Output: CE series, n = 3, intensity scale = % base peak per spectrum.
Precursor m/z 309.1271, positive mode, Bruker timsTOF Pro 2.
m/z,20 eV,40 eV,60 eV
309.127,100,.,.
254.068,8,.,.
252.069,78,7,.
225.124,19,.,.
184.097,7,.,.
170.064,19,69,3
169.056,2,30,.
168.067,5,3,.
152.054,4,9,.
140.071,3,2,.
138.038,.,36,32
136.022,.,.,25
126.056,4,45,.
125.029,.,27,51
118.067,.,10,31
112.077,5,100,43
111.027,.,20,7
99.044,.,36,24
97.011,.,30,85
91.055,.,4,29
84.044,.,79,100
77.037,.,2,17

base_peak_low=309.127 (C15H21N2O3S+); base_peak_high=84.044 (C4H6NO+)
{"adduct": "[M+H]+", "formula": "C15H20N2O3S", "smiles": "CCN1CC(C(=O)N2CCOC(c3cccs3)C2)CC1=O"}
